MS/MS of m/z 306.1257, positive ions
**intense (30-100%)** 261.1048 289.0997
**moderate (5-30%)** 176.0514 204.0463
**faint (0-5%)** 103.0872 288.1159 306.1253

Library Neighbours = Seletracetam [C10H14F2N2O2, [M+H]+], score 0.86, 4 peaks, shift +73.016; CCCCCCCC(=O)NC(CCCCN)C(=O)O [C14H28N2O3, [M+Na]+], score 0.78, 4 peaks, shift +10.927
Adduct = [M+H]+
Formula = C15H16FN3O3
Fragments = 289.0997 C15H14FN2O3+, 261.1048 C14H14FN2O2+, 204.0463 C11H7FNO2+, 176.0514 C10H7FNO+, 103.0872 C4H11N2O+
Smiles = CCN(CC(N)=O)C(=O)Cc1coc(-c2ccc(F)cc2)n1
Instrument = Bruker timsTOF Pro 2
Collision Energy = 20 eV
Ccs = 166.8
